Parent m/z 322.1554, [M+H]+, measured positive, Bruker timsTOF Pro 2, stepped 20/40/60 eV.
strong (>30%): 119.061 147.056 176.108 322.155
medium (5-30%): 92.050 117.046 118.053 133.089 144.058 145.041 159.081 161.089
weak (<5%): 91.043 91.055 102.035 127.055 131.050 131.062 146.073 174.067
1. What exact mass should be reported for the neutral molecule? 321.1477
2. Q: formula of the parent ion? C19H20N3O2+
3. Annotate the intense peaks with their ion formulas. 176.108 C11H14NO+, 147.056 C8H7N2O+, 145.041 C8H5N2O+, 144.058 C8H6N3+, 133.089 C9H11N+, 119.061 C7H7N2+, 118.053 C7H6N2+, 117.046 C7H5N2+
4. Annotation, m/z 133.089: C9H11N+
5. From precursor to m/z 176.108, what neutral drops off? C8H6N2O
6. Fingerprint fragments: 91.055 = benzyl/tropylium
7. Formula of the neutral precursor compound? C19H19N3O2
8. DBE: 12
9. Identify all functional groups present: amide; methoxy; benzene ring; pyridine; pyrrolidine
10. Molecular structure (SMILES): c1cc(OC)ccc1C1CCCN1C(=O)c1c[nH]c2ncccc12
